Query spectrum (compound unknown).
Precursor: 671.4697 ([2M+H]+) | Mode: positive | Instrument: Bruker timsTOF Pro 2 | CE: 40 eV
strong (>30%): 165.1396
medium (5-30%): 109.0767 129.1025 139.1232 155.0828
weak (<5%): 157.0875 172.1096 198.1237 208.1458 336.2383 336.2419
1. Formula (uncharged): C17H29N5O2
2. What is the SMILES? Cc1nn(C(C)(C)C)cc1C(C)NC(=O)NCC(=O)N1CCCC1
3. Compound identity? 1-[1-(1-tert-butyl-3-methyl-1H-pyrazol-4-yl)ethyl]-3-[2-oxo-2-(pyrrolidin-1-yl)ethyl]urea
